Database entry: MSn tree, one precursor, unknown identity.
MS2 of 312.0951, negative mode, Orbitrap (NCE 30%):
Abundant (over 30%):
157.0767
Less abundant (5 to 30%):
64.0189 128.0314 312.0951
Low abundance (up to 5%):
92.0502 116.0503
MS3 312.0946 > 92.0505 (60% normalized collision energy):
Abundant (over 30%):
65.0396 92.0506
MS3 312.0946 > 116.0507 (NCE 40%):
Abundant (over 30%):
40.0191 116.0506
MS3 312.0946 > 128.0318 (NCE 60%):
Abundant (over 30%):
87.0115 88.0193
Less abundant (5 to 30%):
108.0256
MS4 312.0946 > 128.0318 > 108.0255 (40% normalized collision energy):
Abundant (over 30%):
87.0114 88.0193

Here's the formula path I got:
C17H12F2N3O- -(C11H6F2N2O)-> C6H6N-
C17H12F2N3O- -(C11H8N2O)-> C6H4F2N- -(FH)-> C6H3FN-
ADDUCT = [M-H]-
FORMULA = C17H13F2N3O
SMILES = Cc1c(C(=O)Nc2cc(F)cc(F)c2)cnn1-c1ccccc1
